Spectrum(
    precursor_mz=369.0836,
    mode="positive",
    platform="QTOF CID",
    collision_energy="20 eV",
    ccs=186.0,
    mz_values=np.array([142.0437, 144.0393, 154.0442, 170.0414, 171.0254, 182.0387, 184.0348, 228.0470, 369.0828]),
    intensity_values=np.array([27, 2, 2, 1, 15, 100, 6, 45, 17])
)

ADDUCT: [M+H]+
FORMULA: C15H14F2N4O3S
FRAGMENTS: 228.0470 C10H8F2NO3+; 182.0387 C7H8N3OS+; 171.0254 C8H5F2O2+; 142.0437 C5H8N3S+
NAME: N-{2-[(4-cyclopropyl-4H-1,2,4-triazol-3-yl)sulfanyl]acetyl}-4-(difluoromethoxy)benzamide
SMILES: O=C(CSc1nncn1C1CC1)NC(=O)c1ccc(OC(F)F)cc1
